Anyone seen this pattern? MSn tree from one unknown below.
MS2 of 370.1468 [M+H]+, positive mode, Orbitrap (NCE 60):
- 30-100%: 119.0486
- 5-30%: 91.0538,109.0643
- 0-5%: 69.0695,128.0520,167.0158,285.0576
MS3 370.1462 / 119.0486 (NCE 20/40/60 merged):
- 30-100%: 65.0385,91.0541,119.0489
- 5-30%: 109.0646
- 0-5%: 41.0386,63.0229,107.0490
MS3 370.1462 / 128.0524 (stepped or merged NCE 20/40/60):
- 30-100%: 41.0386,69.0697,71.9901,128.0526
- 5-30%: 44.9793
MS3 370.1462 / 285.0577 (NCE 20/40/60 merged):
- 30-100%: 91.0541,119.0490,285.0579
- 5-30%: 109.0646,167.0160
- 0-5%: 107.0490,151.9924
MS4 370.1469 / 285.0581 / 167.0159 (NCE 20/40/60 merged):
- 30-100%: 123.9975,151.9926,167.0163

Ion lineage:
C21H24NO3S+, minus C13H17NO2S gives C8H7O+
C21H24NO3S+, minus C15H14O3 gives C6H10NS+
C21H24NO3S+, minus C5H11N gives C16H13O3S+, minus C8H6O gives C8H7O2S+
1. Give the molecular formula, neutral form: C21H23NO3S
2. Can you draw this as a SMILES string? COc1ccc(C(=S)N2CCCCC2)cc1OC(=O)c1cccc(C)c1
